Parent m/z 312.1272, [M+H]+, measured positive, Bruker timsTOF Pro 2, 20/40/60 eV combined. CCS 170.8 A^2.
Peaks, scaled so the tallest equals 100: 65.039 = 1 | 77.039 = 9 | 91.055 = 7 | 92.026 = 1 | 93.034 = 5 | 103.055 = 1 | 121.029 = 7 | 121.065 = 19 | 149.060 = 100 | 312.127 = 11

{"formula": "C15H21NO4S", "smiles": "CCOc1cccc(C(=O)N2CCCC(S(C)(=O)=O)C2)c1"}
